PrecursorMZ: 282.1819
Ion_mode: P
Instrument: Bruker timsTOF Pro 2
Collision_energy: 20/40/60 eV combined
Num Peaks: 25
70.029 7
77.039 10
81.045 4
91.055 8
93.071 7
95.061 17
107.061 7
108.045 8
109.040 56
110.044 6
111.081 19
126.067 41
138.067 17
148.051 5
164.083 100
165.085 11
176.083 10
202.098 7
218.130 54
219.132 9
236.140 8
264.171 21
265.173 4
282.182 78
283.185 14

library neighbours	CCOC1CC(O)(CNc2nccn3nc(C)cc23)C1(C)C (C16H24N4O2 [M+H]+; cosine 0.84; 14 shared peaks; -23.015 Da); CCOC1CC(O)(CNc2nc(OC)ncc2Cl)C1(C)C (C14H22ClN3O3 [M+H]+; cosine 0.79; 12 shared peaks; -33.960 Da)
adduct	[M+H]+
candidate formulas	C14H23N3O3 (+2.4 ppm), C12H25F2N3S (+3.2 ppm), C14H26ClF2N (+8.7 ppm); 11 CHNOPSFCl formulas within 10 ppm
formula	C14H23N3O3
fragments	264.171 C14H22N3O2+, 218.130 C12H16N3O+, 164.083 C8H10N3O+, 126.067 C5H8N3O+, 109.040 C5H5N2O+
name	3-ethoxy-1-{[(4-methoxypyrimidin-2-yl)amino]methyl}-2,2-dimethylcyclobutan-1-ol
smiles	CCOC1CC(O)(CNc2nccc(OC)n2)C1(C)C
